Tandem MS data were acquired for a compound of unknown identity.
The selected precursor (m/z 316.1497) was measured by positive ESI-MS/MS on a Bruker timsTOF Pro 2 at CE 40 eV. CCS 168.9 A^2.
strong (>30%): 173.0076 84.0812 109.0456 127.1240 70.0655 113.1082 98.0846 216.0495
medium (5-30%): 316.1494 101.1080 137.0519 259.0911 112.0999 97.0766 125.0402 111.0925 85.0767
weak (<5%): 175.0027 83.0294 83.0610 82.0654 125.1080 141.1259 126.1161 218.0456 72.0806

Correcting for [M+H]+, the parent compound comes out at 316.1497 - 1.0073 = 315.1424 Da.
formula_candidates=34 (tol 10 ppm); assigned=C14H22FN3O2S; error=+2.4 ppm; rdbe=5
Top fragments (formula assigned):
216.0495 C9H11FNO2S+, loss of C5H12N2
173.0076 C7H6FO2S+, loss of C7H17N3
127.1240 C7H15N2+, loss of C7H8FNO2S
113.1082 C6H13N2+, loss of C8H10FNO2S
109.0456 C7H6F+, loss of C7H17N3O2S; fluorobenzyl
101.1080 C5H13N2+, loss of C9H10FNO2S
98.0846 C5H10N2+, loss of C9H13FNO2S
84.0812 C5H10N+, loss of C9H13FN2O2S
70.0655 C4H8N+, loss of C10H15FN2O2S
Pretty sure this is Cc1cccc(F)c1S(=O)(=O)NCCN1CCN(C)CC1 - formula checks out as C14H22FN3O2S.
